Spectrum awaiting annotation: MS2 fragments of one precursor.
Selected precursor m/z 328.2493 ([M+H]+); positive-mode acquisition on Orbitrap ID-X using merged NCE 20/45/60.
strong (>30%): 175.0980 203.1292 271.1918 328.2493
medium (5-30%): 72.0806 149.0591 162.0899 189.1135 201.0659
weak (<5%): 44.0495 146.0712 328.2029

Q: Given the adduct [M+H]+, what is the neutral mass? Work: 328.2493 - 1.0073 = 327.2420 Da.
Only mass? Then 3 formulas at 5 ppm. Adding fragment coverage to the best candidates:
C19H29N5 -0.8 ppm, 94%
C18H33NO4 +3.3 ppm, 12%
C16H30FN5O -4.3 ppm, 12%
Evidence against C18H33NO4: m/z 203.1292 is matched only by C11H15N4+ from C19H29N5.
Highest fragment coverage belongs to C19H29N5, which deviates by -0.8 ppm and has RDBE 8.
Peak-by-peak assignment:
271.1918 C16H23N4+, loss of C3H7N
203.1292 C11H15N4+, loss of C8H15N
175.0980 C9H11N4+, loss of C10H19N
162.0899 C8H10N4+, loss of C11H20N
72.0806 C4H10N+, loss of C15H20N4
Note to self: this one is Cc1c(C)n(C2CCCC2)c2ncnc(N3CCCN(C)CC3)c12, C19H29N5.
